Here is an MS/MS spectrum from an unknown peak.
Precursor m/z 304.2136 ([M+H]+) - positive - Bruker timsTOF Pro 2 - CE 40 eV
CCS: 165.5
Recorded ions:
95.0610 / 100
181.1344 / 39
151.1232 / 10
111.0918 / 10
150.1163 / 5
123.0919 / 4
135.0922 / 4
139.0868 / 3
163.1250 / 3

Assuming [M+H]+, subtracting the adduct gives 304.2136 - 1.0073 = 303.2063 Da for the neutral.
Exam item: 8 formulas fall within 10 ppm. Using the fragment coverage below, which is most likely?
C16H25N5O +1.4 ppm, 100%
C13H26FN5O2 -2.4 ppm, 98%
C14H30N3O2P -4.1 ppm, 98%
C13H29N5OS -9.8 ppm, 96%
We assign C16H25N5O, which fits the MS/MS peaks best (+1.4 ppm; RDBE = 7).
Fragments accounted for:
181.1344 C10H17N2O+, loss of C6H9N3
151.1232 C9H15N2+, loss of C7H11N3O
150.1163 C9H14N2+, loss of C7H12N3O
135.0922 C8H11N2+, loss of C8H15N3O
123.0919 C7H11N2+, loss of C9H15N3O
111.0918 C6H11N2+, loss of C10H15N3O
95.0610 C5H7N2+, loss of C11H19N3O
Fragment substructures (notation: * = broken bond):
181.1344 *C1CCOC1c1c(C)nn(C)c1C
123.0919 *C(*)c1c(C)nn(C)c1C
111.0918 *c1c(C)nn(C)c1C
95.0610 *Cc1cnn(C)c1
The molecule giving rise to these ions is Cc1nn(C)c(C)c1C1OCCC1CNCc1cnn(C)c1 (C16H25N5O).
Spatial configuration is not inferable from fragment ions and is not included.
